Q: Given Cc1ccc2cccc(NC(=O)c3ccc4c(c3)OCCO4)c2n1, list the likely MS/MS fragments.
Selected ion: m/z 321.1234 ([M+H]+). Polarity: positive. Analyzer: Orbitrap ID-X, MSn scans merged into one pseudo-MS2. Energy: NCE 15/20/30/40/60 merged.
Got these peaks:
S 30-100% at m/z 163.0389 321.1234 107.0126.
M 5-30% at m/z 303.1130 163.0500 55.0178 79.0178 79.0541 51.0230 153.0545 77.0385 95.0490.
